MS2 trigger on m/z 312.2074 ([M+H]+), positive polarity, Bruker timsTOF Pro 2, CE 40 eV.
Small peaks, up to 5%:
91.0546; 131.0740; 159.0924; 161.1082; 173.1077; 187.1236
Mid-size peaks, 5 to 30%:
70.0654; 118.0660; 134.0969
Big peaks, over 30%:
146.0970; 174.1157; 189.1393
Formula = C19H25N3O
Name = 3-{[4-(3-methylphenyl)piperazin-1-yl]methyl}-4,5,6,7-tetrahydro-1,2-benzoxazole
Smiles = Cc1cccc(N2CCN(Cc3noc4c3CCCC4)CC2)c1
